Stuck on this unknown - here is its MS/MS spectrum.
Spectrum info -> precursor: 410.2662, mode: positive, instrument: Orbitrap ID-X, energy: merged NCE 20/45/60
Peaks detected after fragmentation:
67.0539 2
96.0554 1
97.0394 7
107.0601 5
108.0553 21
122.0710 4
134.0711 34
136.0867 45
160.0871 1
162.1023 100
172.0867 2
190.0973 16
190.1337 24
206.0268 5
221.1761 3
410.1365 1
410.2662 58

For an [M+H]+ ion, the uncharged species has mass 410.2662 - 1.0073 = 409.2589 Da.
The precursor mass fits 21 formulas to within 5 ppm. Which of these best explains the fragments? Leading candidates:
C22H31N7O -0.2 ppm, 98%
C19H32FN7O2 -3.0 ppm, 98%
C20H36N5O2P -4.2 ppm, 98%
C21H36ClN5O -4.7 ppm, 98%
Fragment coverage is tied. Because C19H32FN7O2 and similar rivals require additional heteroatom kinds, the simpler C22H31N7O is chosen (-0.2 ppm; RDBE 11).
Subformula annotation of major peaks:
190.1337 C11H16N3+, loss of C11H16N4O
190.0973 C10H12N3O+, loss of C12H20N4
162.1023 C9H12N3+, loss of C13H20N4O
136.0867 C7H10N3+, loss of C15H22N4O
134.0711 C7H8N3+, loss of C15H24N4O
108.0553 C5H6N3+, loss of C17H26N4O
107.0601 C6H7N2+, loss of C16H25N5O
Candidate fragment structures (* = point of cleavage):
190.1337 *C1CCN(c2cc(C)nc(C)n2)CC1
190.0973 *C(=O)C1CCCN(c2ncccn2)C1
162.1023 *C1CCCN(c2ncccn2)C1
107.0601 *c1cc(C)nc(C)n1
All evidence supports C22H31N7O with the connectivity Cc1cc(N2CCC(N(C)C(=O)C3CCCN(c4ncccn4)C3)CC2)nc(C)n1.
